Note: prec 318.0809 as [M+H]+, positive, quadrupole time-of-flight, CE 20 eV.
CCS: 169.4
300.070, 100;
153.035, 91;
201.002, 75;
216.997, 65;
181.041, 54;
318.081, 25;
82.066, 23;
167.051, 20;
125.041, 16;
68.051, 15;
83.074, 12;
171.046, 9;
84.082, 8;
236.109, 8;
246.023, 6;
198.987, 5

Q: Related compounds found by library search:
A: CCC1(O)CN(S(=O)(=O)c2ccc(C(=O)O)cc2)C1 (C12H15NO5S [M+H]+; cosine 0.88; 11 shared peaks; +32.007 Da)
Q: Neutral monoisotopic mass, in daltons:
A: 317.0733
Q: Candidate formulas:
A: C13H16FNO5S (+1.0 ppm), C15H13FN3O2P (+2.2 ppm), C14H9F2N5O2 (+3.8 ppm), C9H7F4N9 (-7.7 ppm); 55 CHNOPSFCl formulas within 10 ppm
Q: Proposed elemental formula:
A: C13H16FNO5S
Q: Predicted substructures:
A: carboxylic acid; alcohol; sulfonamide; benzene ring; aryl fluoride
Q: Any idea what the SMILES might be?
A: CCC1(O)CN(S(=O)(=O)c2cc(C(=O)O)cc(F)c2C)C1
